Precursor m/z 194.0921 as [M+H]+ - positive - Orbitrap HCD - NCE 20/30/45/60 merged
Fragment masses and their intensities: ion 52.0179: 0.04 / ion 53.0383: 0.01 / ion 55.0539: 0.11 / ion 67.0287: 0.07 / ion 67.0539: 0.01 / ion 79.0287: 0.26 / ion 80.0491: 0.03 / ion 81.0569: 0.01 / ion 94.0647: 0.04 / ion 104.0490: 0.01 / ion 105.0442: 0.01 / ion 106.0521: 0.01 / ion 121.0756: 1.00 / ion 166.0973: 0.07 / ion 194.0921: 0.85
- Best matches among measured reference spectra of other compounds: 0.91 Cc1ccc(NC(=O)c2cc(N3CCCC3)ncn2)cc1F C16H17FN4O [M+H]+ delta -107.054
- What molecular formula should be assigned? C9H11N3O2
- Main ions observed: 166.0973 C8H12N3O+; 79.0287 C4H3N2+; 55.0539 C4H7+
- Degree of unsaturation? 6
- SMILES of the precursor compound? O=C(O)c1cc(N2CCCC2)ncn1
